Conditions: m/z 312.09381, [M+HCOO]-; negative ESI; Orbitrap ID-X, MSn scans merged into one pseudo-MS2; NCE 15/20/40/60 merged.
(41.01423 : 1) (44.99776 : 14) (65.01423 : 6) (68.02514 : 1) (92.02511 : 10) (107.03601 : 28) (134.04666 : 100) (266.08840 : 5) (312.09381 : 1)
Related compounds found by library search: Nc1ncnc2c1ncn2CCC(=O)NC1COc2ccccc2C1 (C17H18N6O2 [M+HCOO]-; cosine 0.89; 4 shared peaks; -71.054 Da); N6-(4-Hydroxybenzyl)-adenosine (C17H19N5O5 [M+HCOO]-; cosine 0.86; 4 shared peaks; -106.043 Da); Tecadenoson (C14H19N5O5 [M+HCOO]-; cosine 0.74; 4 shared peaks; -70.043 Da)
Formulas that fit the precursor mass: C12H20Cl2FN (-0.3 ppm), C9H17NO8 (+0.7 ppm), C8H15F2N5OS (-3.5 ppm), C10H13N5O4 (-4.3 ppm); 10 CHNOPSFCl formulas within 5 ppm
Molecular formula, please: C10H13N5O4
Identify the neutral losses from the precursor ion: CH2O2 (formic acid from the adduct) to 266.08840
Class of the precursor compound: Purine nucleosides
Biosynthetic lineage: Carbohydrates; Nucleosides
What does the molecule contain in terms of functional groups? alcohol, imidazole, pyrimidine
In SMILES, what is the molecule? Nc1ncnc2c1ncn2C1OC(CO)C(O)C1O
Source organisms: Crocus sativus, Ophiocordyceps sinensis, Panax ginseng and others
